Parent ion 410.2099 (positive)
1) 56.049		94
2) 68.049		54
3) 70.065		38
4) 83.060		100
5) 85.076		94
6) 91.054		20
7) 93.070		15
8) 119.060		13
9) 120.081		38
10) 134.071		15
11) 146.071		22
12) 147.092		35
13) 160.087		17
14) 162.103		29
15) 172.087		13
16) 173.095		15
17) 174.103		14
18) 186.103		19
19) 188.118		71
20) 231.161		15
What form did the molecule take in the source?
[M+H]+
Exact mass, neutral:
409.2026
Formulas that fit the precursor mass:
C21H24FN7O (0.0 ppm), C14H32N7O3PS (+0.3 ppm), C11H30F2N7O5P (+3.0 ppm); 43 CHNOPSFCl formulas within 5 ppm
Neutral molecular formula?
C21H24FN7O
Give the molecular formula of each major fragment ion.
85.076 C4H9N2+; 83.060 C4H7N2+; 56.049 C3H6N+
RDBE:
13
Proposed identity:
4-[1-(3-ETHYLPHENYL)-1H-1,2,3,4-TETRAZOL-5-YL]-N-(3-FLUORO-4-METHYLPHENYL)PIPERAZINE-1-CARBOXAMIDE
SMILES:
n1nnc(N2CCN(C(=O)Nc3ccc(C)c(F)c3)CC2)n1-c1cccc(CC)c1
Instrument:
Orbitrap ID-X
Energy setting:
NCE 60%
